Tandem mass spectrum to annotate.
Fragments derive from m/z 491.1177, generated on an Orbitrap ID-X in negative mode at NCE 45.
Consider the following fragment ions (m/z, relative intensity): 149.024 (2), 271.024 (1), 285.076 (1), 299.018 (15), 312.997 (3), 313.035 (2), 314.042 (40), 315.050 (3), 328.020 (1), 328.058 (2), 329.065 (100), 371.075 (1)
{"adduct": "[M-H]-", "formula": "C23H24O12", "groups": "phenol; alcohol; methoxy; glycoside; benzene ring", "smiles": "COc1cc(-c2cc(=O)c3c(OC4OC(CO)C(O)C(O)C4O)cc(O)cc3o2)cc(OC)c1O", "name": "Tricin 5-glucoside"}
